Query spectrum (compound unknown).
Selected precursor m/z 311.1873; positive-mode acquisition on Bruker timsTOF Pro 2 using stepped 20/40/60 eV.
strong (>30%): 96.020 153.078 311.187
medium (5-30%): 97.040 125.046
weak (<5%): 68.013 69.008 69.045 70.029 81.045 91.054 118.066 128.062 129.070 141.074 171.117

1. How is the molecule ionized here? [M+H]+
2. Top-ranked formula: C18H22N4O
3. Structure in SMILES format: CCn1nncc1C(=O)N1CC2(CCCC2)C1c1ccccc1
